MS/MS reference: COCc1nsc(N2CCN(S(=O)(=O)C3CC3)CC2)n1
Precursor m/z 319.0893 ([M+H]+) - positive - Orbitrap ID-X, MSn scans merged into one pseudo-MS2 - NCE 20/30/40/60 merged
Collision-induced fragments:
mz = { 319.0895, 305.0737, 83.0602, 71.9900, 182.0620, 110.0711, 142.0432 };
rel_int = { 100, 88, 54, 50, 48, 29, 9 };
